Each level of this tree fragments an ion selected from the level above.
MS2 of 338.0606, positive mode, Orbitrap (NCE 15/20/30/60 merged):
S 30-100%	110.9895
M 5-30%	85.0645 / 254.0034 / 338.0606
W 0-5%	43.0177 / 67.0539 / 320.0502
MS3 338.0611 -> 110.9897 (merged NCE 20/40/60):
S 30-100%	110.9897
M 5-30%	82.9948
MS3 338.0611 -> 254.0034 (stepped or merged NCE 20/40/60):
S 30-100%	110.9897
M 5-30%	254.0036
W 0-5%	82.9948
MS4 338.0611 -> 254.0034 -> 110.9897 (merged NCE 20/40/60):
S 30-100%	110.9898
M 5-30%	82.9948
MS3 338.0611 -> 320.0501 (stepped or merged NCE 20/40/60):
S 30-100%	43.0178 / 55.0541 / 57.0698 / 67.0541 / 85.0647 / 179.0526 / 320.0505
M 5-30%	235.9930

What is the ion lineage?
C16H17ClNO3S+ -(C11H14ClNO2)-> C5H3OS+
C16H17ClNO3S+ -(C5H8O)-> C11H9ClNO2S+ -(C6H6ClNO)-> C5H3OS+
C16H17ClNO3S+ -(H2O)-> C16H15ClNO2S+
{"adduct": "[M+H]+", "formula": "C16H16ClNO3S", "smiles": "O=C(Nc1cc(Cl)ccc1OCC1CCCO1)c1cccs1"}
